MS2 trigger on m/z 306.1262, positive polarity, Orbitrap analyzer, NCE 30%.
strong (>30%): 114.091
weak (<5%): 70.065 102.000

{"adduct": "[M+H]+", "candidate_formulas": "C14H21ClFNO3 (-1.6 ppm), C17H20ClNO2 (+2.2 ppm), C8H16FN9OS (+2.2 ppm), C15H19N3O2S (-2.9 ppm), C15H16FN3O3 (+4.4 ppm); 20 CHNOPSFCl formulas within 5 ppm", "formula": "C15H19N3O2S", "groups": "tertiary amine; thioether; benzene ring; morpholine", "smiles": "O1CCN(CCSc2nnc(-c3ccc(C)cc3)o2)CC1"}
